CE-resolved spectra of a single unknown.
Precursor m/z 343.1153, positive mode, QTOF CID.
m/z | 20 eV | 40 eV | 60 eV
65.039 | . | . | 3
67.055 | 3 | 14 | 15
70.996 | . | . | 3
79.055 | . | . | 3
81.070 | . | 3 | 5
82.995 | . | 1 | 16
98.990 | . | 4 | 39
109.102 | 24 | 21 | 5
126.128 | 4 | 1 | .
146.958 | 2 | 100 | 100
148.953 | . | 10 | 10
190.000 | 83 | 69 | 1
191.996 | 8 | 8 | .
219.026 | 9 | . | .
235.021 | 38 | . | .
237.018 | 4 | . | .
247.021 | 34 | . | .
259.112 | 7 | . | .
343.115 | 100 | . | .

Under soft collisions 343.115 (C15H23N2O3S2+) leads; under hard collisions 146.958 (C4H3O2S2+) leads.
adduct	[M+H]+
fragments	247.021 C8H11N2O3S2+, 190.000 C6H8NO2S2+, 146.958 C4H3O2S2+, 109.102 C8H13+, 82.995 C4H3S+, 67.055 C5H7+
formula	C15H22N2O3S2
smiles	CC(NS(=O)(=O)c1cccs1)C(=O)NCCC1=CCCCC1
name	N-[2-(cyclohex-1-en-1-yl)ethyl]-2-(thiophene-2-sulfonamido)propanamide
